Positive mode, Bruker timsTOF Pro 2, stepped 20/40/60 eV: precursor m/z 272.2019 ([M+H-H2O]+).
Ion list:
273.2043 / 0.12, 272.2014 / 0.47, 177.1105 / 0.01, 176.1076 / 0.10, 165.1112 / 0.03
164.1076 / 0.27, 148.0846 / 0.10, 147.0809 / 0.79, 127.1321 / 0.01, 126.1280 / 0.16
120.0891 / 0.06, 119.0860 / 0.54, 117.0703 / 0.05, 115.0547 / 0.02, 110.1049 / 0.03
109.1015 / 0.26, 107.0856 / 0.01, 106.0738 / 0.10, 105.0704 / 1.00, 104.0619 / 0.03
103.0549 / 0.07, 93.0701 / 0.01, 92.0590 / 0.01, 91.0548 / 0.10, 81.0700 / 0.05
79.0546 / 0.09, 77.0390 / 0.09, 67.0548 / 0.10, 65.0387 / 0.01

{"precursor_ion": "C18H26NO+", "formula": "C18H27NO2", "smiles": "Cc1ccc(CCC(=O)NCC2(C)CCCCC2O)cc1", "name": "N-[(2-hydroxy-1-methylcyclohexyl)methyl]-3-(4-methylphenyl)propanamide"}
